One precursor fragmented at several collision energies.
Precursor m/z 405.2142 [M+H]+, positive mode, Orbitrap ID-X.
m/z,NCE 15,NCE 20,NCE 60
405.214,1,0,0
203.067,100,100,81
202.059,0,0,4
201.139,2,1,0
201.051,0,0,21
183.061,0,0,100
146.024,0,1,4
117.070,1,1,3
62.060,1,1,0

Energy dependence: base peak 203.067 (C13H9F2+) at low CE -> 183.061 (C13H8F+) at high CE.
Question: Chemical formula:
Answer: C26H26F2N2
Question: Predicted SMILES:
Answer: Fc1ccc(C(c2ccc(F)cc2)N2CCN(CC=Cc3ccccc3)CC2)cc1
Question: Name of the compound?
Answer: flunarizine
